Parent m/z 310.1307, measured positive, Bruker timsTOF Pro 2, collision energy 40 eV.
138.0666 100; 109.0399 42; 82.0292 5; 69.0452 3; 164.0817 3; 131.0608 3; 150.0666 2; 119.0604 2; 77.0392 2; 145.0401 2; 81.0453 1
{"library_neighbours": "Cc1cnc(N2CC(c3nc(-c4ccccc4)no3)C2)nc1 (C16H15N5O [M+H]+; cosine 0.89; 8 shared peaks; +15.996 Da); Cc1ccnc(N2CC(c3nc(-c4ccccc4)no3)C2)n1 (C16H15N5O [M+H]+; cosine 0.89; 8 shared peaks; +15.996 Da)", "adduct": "[M+H]+", "formula": "C16H15N5O2", "smiles": "COc1ccnc(N2CC(c3nc(-c4ccccc4)no3)C2)n1"}
